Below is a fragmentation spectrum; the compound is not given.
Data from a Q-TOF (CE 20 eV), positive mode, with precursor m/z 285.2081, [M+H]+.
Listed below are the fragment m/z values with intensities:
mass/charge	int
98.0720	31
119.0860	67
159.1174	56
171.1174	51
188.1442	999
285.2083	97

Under [M+H]+, neutral M equals 285.2081 - 1.0073 = 284.2008 Da.
Considering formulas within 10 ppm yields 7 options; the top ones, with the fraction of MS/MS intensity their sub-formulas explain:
C17H24N4 +2.6 ppm, 100%
C7H22F2N10 +4.0 ppm, 14%
C14H28N4S -9.3 ppm, 8%
Second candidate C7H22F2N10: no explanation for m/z 188.1442. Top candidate C17H24N4: C13H18N+.
Most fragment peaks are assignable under C17H24N4, so it is kept (+2.6 ppm, RDBE 8).
Sub-formulas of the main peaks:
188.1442 C13H18N+, loss of C4H7N3
171.1174 C13H15+, loss of C4H10N4
159.1174 C12H15+, loss of C5H10N4
119.0860 C9H11+, loss of C8H14N4
98.0720 C4H8N3+, loss of C13H17N
Suggested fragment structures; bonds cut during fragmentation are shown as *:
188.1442 *CN1CCCC1c1cc(C)ccc1C
159.1174 *CCCC(*)c1cc(C)ccc1C
119.0860 *C(*)c1cc(C)ccc1C
98.0720 *c1ncnn1CC
Record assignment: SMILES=CCn1ncnc1CN1CCCC1c1cc(C)ccc1C; formula=C17H24N4
